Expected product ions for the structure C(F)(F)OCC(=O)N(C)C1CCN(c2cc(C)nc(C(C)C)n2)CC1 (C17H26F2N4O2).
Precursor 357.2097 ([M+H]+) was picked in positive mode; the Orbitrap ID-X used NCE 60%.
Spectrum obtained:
70.065   7 "C4H8N+"
135.091   2 "C8H11N2+"
136.099   5 "C8H12N2+"
152.118   2 "C8H14N3+"
164.118   100 "C9H14N3+"
165.126   5 "C9H15N3+"
176.118   3 "C10H14N3+"
177.126   3 "C10H15N3+"
178.067   3 "C7H10F2NO2+"
178.134   6 "C10H16N3+"
190.134   5 "C11H16N3+"
202.134   2 "C12H16N3+"
217.158   2
218.165   55 "C13H20N3+"
247.191   30 "C14H23N4+"
